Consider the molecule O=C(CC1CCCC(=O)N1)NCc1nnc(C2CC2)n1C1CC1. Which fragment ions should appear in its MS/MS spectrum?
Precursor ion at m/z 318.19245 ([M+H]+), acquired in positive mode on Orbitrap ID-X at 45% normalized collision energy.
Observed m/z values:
<5%	221.14000
5-30%	68.04950,98.06006,138.09146,140.08195,150.10265
>30%	162.10263,179.12926
